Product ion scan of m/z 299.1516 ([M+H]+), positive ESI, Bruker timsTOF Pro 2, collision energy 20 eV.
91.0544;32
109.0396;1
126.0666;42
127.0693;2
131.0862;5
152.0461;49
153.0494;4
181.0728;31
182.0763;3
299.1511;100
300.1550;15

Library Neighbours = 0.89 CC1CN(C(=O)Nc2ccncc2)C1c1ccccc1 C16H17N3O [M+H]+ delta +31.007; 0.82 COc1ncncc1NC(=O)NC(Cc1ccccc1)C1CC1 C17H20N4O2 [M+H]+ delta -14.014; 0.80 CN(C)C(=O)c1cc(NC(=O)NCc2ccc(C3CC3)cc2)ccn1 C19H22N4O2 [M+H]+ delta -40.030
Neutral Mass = 298.1430
Formula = C16H18N4O2
Groups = methoxy, urea, benzene ring, pyrimidine
Smiles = COc1nccc(NC(=O)N2CC(C)C2c2ccccc2)n1
Name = N-(2-methoxypyrimidin-4-yl)-3-methyl-2-phenylazetidine-1-carboxamide
